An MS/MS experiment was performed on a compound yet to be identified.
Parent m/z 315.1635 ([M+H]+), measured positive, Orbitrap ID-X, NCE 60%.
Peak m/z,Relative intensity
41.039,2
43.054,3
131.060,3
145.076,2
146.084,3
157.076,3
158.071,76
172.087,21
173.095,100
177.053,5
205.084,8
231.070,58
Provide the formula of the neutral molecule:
C17H22N4S
Top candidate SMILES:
CCCCCCSc1nnc2c(n1)[nH]c1ccc(CC)cc12
